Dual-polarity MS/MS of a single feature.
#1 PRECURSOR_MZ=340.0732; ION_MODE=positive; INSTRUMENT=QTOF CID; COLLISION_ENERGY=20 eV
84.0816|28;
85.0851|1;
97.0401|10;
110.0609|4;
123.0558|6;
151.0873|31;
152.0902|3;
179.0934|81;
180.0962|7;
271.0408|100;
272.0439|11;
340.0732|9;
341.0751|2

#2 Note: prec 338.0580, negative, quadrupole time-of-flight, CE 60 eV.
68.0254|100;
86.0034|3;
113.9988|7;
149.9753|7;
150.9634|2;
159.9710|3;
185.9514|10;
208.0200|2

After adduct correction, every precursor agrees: 339.0659 from 340.0732 as [M+H]+; 339.0653 from 338.0580 as [M-H]-.
Formula	C14H15Cl2N5O
Fragments	from the [M+H]+ precursor, 271.0408 C12H13Cl2N2O+; 179.0934 C8H11N4O+; 123.0558 C6H7N2O+; 97.0401 C4H5N2O+; 84.0816 C5H10N+
Smiles	O=C(Nc1cccc(Cl)c1Cl)N1CCCC(n2ccnn2)C1
